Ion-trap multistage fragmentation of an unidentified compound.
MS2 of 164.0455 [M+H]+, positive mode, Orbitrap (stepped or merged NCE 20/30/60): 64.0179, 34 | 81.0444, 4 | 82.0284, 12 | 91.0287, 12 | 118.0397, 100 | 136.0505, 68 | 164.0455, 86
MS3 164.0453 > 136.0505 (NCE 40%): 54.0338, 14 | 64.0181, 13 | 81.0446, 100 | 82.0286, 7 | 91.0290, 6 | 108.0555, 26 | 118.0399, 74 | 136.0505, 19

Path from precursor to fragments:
C7H6N3O2+ -(CO)-> C6H6N3O+
1. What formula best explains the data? C7H5N3O2
2. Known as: 7H-PYRROLO[2,3-D]PYRIMIDINE-4-CARBOXYLIC ACID
3. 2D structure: O=C(O)c1ncnc2[nH]ccc12
